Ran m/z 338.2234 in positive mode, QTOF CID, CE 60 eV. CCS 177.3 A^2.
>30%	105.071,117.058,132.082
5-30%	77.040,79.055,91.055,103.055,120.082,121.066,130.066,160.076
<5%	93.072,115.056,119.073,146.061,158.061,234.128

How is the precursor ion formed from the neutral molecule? [M+H]+
How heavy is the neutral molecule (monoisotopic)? 337.2154
Base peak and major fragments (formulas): 132.082 C9H10N+, 130.066 C9H8N+, 117.058 C8H7N+, 105.071 C8H9+, 77.040 C6H5+
Fragment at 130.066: C9H8N+
Q: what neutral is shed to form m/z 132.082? C12H18N2O
What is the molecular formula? C21H27N3O
Rings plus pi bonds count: 10
Can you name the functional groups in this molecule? amide, tertiary amine, benzene ring, pyridine
Q: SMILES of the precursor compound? CCN(C)Cc1cccc(CNC(=O)C2CCCc3cccnc32)c1
